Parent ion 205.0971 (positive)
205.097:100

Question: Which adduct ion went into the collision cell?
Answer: [M+H]+
Question: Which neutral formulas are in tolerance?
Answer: C11H12N2O2 (-0.3 ppm), C6H13ClN6 (+3.9 ppm)
Question: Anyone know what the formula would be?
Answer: C11H12N2O2
Question: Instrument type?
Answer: Orbitrap ID-X
Question: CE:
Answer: NCE 20
